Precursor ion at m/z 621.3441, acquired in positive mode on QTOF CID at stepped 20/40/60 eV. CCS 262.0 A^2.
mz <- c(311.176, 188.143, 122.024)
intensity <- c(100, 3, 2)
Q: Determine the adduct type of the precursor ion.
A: [2M+H]+
Q: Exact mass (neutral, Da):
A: 310.1681
Q: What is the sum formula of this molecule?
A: C19H22N2O2
Q: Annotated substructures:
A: amide, benzene ring, pyridine, piperidine
Q: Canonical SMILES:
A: c1(=O)cc(C(=O)N2CCC(CCc3ccccc3)CC2)cc[nH]1
